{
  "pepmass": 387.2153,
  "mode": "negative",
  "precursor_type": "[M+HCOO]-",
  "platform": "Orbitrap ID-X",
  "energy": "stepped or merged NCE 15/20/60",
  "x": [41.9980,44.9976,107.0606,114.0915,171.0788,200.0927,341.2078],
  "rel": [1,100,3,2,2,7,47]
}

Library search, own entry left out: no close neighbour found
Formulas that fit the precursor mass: C10H28ClFN10 (0.0 ppm), C20H29F3O (+0.1 ppm), C18H26N6O (+0.8 ppm), C18H34N2S2 (+2.2 ppm), C17H30N2O5 (+4.7 ppm); 13 CHNOPSFCl formulas within 5 ppm
Formula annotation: C18H26N6O
Identify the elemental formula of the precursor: C19H27N6O3-
Molecular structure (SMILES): CCC(CC)C(=O)NCCNc1ccc(Nc2cccc(C)n2)nn1
